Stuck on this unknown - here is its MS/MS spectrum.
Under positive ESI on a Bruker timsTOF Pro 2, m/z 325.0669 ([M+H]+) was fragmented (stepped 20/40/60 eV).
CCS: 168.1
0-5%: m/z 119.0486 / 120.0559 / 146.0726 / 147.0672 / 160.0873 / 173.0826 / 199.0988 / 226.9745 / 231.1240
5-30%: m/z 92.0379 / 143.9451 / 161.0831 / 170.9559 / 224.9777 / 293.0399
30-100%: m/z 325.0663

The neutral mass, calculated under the [M+H]+ assumption, is 325.0669 - 1.0073 = 324.0596 Da.
The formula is C13H17BrN4O (+3.2 ppm, RDBE 7).
Subformula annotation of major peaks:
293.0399 C12H14BrN4+, loss of methanol (CH4O)
224.9777 C7H6BrN4+, loss of C6H12O
161.0831 C8H9N4+, loss of C5H9BrO
Candidate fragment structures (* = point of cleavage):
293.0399 *C1(C)CCN(c2nnc3ccc(Br)cn23)CC1
Everything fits 1-{6-bromo-[1,2,4]triazolo[4,3-a]pyridin-3-yl}-4-methoxy-4-methylpiperidine, C13H17BrN4O, SMILES COC1(C)CCN(c2nnc3ccc(Br)cn23)CC1.
